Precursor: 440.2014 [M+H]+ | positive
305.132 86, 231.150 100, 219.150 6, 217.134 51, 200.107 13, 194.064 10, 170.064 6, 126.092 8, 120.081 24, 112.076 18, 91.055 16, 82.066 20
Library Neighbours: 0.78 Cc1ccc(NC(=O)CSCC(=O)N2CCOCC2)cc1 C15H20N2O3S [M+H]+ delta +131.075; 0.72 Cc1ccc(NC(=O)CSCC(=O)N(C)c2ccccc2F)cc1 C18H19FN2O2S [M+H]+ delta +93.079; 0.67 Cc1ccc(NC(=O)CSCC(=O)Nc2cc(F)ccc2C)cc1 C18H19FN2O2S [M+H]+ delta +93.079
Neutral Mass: 439.1930
Formula: C24H29N3O3S
Smiles: Cc1ccc(NC(=O)CSCC(=O)N2CCC(C(=O)NCc3ccccc3)CC2)cc1
Name: N-benzyl-1-[2-({[(4-methylphenyl)carbamoyl]methyl}sulfanyl)acetyl]piperidine-4-carboxamide
Instrument: Bruker timsTOF Pro 2
Collision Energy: 40 eV
Ccs: 210.5
